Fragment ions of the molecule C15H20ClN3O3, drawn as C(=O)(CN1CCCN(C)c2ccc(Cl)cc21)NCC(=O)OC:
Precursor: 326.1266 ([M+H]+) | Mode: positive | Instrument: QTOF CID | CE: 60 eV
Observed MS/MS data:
104.050 / 2.9
105.058 / 2.2
126.011 / 4.0
130.061 / 2.6
131.065 / 9.1
140.027 / 12.6
145.077 / 8.3
146.084 / 14.3
153.022 / 4.2
164.027 / 10.7
165.023 / 6.7
166.029 / 23.6
167.037 / 72.2
178.042 / 6.3
179.038 / 10.3
181.053 / 100.0
193.053 / 14.1
195.066 / 2.2
